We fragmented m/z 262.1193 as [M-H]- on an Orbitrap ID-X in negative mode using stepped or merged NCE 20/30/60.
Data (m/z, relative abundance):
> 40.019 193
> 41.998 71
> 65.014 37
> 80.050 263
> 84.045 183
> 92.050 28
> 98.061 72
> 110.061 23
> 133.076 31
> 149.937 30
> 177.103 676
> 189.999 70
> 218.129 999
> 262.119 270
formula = C13H17N3O3
smiles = O=C(O)c1cc(C2CCN(C(=O)C3CC3)CC2)[nH]n1
